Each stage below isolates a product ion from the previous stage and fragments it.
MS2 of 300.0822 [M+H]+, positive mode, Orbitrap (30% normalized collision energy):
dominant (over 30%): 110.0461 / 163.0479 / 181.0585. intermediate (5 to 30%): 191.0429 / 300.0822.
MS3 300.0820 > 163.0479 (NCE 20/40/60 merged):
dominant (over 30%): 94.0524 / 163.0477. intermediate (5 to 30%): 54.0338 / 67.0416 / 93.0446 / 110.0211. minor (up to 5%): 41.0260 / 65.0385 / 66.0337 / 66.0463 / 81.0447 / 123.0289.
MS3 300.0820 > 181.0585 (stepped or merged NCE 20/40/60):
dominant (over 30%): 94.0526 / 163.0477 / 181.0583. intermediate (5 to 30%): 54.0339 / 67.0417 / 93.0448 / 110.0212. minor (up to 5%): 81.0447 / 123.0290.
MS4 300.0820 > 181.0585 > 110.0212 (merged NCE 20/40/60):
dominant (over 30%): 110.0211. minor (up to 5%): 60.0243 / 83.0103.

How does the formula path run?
C10H9F3N7O+ -(C4H3N5O)-> C6H6F3N2+
FORMULA	C10H8F3N7O
SMILES	FC(F)(F)Cn1ccc(Cc2nc(-c3ncn[nH]3)no2)n1
